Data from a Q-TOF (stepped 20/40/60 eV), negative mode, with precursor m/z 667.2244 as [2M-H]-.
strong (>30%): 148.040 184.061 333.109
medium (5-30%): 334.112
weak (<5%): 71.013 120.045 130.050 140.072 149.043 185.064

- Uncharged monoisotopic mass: 334.1165
- Top-ranked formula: C16H18N2O6
- Assigned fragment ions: 333.109 C16H17N2O6-; 184.061 C8H10NO4-; 148.040 C8H6NO2-
- Index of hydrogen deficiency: 9
- Compound: 4-[3-(3-oxo-3,4-dihydro-2H-1,4-benzoxazin-4-yl)propanoyl]morpholine-3-carboxylic acid
- SMILES: O=C(O)C1COCCN1C(=O)CCN1C(=O)COc2ccccc21
